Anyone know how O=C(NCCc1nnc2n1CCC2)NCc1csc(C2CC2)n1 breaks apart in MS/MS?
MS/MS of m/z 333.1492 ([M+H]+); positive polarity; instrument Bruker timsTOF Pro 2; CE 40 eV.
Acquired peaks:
strong (>30%): 179.0934 [C8H11N4O+]
medium (5-30%): 136.0871 [C7H10N3+] 138.0376 [C7H8NS+] 153.1137 [C7H13N4+] 123.0790
weak (<5%): 124.0867 [C6H10N3+]
CCS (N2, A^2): 179.3
